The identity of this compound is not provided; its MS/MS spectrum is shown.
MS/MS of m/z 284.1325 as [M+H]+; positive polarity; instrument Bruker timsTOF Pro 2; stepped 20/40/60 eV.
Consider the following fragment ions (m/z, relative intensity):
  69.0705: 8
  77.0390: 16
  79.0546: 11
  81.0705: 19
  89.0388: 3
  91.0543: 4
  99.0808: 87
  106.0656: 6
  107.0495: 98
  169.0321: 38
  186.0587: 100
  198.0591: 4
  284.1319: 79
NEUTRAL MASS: 283.1242
PRECURSOR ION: C14H22NO3S+
FRAGMENTS: 186.0587 C8H12NO2S+; 169.0321 C8H9O2S+; 99.0808 C6H11O+; 81.0705 C6H9+; 77.0390 C6H5+
DIAGNOSTIC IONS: 91.0543 = benzyl/tropylium, 77.0390 = phenyl
FORMULA: C14H21NO3S
RDBE: 5
GROUPS: secondary amine; benzene ring
SMILES: CC1COCCC1NCc1ccc(S(C)(=O)=O)cc1
